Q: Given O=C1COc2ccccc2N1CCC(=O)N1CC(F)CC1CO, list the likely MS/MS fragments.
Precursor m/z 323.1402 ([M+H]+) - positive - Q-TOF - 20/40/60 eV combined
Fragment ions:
ProductMz: 204.0662,134.0609,162.0559,156.0826,323.1407,107.0501,305.1303,174.0932,102.0720,77.0395,120.0828,150.0559,106.0658,79.0550,82.0658
RelativeIntensity: 1000,690,563,294,130,108,96,94,84,60,49,37,34,31,22
ann: -,C5H9FNO2+,-,C8H11FNO+,C16H20FN2O4+,-,C16H18FN2O3+,C8H13FNO2+,C5H9FN+,-,C5H11FNO+,-,C4H9FNO+,-,C5H8N+
